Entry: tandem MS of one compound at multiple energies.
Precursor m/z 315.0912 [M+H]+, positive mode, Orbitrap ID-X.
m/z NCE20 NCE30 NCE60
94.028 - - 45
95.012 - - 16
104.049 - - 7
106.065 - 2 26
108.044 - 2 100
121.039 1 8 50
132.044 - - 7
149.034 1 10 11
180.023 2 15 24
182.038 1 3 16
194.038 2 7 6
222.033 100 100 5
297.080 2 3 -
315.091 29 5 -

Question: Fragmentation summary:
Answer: 222.033 C9H8N3O2S+, 182.038 C7H8N3OS+, 180.023 C7H6N3OS+, 106.065 C7H8N+
Question: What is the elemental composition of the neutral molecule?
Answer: C15H14N4O2S
Question: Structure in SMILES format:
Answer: Cn1c(SCC(=O)Nc2ccccc2)nnc1-c1ccco1
Question: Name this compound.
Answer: 2-{[5-(furan-2-yl)-4-methyl-4H-1,2,4-triazol-3-yl]sulfanyl}-N-phenylacetamide
